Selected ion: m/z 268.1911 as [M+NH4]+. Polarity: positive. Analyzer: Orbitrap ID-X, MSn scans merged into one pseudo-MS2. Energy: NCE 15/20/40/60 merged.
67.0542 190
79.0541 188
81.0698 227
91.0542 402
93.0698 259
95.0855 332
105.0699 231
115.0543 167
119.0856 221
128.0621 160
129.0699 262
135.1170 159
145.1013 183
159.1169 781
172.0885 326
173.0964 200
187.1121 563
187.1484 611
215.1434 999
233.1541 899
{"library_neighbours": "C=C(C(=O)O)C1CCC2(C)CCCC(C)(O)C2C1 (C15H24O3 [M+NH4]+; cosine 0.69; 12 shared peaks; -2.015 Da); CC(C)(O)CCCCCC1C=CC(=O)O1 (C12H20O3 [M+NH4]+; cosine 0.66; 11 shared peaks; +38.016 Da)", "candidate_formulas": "C8H22N6OS (-1.2 ppm), C15H22O3 (+1.5 ppm), C13H24F2S (+2.4 ppm), C10H23ClN4O (+4.9 ppm); 5 CHNOPSFCl formulas within 5 ppm", "formula": "C15H22O3", "fragments": "233.1541 C15H21O2+; 215.1434 C15H19O+; 187.1484 C14H19+; 187.1121 C13H15O+; 172.0885 C12H12O+; 159.1169 C12H15+; 95.0855 C7H11+; 91.0542 C7H7+", "class": "Prenol lipids / Terpene lactones", "smiles": "C(CC=C(C)C1CC=C(C)C(=O)O1)C(C)(O)C=C"}
